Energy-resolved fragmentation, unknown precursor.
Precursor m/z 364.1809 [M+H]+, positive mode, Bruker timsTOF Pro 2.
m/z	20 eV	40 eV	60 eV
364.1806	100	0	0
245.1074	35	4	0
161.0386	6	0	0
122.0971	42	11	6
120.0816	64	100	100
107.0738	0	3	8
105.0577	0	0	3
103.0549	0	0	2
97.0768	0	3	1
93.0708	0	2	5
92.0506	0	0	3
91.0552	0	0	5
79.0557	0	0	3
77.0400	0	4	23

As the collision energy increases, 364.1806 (C17H26N5O2S+) gives way to 120.0816 (C8H10N+) as the dominant ion.
Fragments: 122.0971 C8H12N+, 120.0816 C8H10N+, 77.0400 C6H5+
Formula: C17H25N5O2S
Smiles: Cc1ccc(CN2CCN(S(=O)(=O)c3cn(C)c(C)n3)CC2)c(C)n1
